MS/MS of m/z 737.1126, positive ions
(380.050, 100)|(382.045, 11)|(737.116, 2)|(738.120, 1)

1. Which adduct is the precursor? [2M+Na]+
2. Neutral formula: C17H15N3O2S2
3. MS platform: Bruker timsTOF Pro 2
4. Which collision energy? 20 eV
5. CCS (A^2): 253.1
